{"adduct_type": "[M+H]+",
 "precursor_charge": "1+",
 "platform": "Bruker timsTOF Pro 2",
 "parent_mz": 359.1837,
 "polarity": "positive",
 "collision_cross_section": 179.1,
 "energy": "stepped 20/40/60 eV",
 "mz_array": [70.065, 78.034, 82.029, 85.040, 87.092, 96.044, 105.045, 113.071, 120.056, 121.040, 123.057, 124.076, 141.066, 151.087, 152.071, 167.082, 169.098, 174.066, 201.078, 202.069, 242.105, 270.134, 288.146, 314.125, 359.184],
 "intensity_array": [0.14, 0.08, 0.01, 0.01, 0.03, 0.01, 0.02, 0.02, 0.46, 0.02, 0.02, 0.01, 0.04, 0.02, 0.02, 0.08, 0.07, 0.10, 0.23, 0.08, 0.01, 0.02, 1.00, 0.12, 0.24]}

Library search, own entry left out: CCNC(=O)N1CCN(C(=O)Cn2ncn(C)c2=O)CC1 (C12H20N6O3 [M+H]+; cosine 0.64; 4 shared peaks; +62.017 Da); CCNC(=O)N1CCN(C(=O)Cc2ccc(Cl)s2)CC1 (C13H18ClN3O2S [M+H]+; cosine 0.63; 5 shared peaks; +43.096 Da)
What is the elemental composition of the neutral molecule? C17H22N6O3
Do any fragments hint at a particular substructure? 70.065 = pyrrolinium (proline/pyrrolidine immonium)
rdbe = 10
List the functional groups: amide, urea, pyridine, pyrrolidine
2D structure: CCNC(=O)N1CCC(NC(=O)CCc2nc(-c3ccccn3)no2)C1
